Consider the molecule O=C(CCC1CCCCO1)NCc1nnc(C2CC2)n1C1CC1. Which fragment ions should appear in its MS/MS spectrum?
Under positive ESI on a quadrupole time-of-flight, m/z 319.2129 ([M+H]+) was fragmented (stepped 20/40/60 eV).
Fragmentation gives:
over 30%:
162.1034 [C9H12N3+],179.1300 [C9H15N4+],319.2136 [C17H27N4O2+]
5 to 30%:
81.0707 [C6H9+],141.0917 [C8H13O2+],150.1032 [C8H12N3+]
up to 5%:
85.0290 [C4H5O2+],95.0862 [C7H11+],97.0653 [C6H9O+],110.0718 [C5H8N3+],122.0721 [C6H8N3+],123.0810 [C8H11O+]
CCS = 175.0
